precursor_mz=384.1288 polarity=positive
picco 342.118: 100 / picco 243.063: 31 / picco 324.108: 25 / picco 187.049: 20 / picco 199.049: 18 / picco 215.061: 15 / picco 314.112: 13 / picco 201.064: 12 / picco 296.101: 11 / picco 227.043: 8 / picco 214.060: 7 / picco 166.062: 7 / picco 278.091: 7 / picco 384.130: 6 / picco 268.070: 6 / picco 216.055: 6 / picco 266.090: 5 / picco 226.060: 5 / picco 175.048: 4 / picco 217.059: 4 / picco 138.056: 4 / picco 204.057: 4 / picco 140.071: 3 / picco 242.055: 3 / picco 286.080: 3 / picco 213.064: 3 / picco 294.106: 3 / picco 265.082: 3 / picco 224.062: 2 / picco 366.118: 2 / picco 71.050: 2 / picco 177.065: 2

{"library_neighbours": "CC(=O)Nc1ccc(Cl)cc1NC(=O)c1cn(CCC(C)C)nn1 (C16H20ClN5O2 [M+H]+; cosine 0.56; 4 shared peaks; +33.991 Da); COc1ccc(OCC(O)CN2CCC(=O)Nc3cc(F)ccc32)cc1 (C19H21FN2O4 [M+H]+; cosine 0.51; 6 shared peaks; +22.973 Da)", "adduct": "[M+H]+", "formula": "C16H16F3N5O3", "precursor_ion": "C16H17F3N5O3+", "fragments": "342.118 C14H15F3N5O2+, 324.108 C14H13F3N5O+, 227.043 C10H6F3N2O+, 217.059 C9H8F3N2O+, 201.064 C9H8F3N2+, 199.049 C9H6F3N2+, 187.049 C8H6F3N2+, 175.048 C7H6F3N2+", "smiles": "CC(=O)Nc1ccc(C(F)(F)F)cc1NC(=O)c1cn(C2CCOC2)nn1", "instrument": "Bruker timsTOF Pro 2", "collision_energy": "stepped 20/40/60 eV", "ccs": "181.3"}
